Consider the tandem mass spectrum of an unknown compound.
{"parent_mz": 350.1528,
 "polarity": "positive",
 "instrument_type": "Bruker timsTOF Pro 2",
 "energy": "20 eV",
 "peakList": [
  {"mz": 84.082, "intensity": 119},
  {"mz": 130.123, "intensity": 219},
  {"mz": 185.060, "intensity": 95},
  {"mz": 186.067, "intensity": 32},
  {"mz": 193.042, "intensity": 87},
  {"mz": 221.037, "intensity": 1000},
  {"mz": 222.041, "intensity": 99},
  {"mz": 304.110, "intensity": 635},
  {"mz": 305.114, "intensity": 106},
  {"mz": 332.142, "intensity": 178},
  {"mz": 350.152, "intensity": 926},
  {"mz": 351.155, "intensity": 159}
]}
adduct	[M+H]+
neutral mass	349.1445
precursor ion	C19H25ClNO3+
fragments	332.142 C19H23ClNO2+; 304.110 C17H19ClNO2+; 221.037 C12H10ClO2+; 130.123 C7H16NO+; 84.082 C5H10N+
neutral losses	H2O (water) to 332.142; C2H6O (ethanol) to 304.110
diagnostic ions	84.082 = tetrahydropyridinium (piperidine type)
formula	C19H24ClNO3
rdbe	8
groups	amide, benzene ring, piperidine, aryl chloride
smiles	CCOC1CCN(C(=O)C2CC23CCOc2ccc(Cl)cc23)CC1
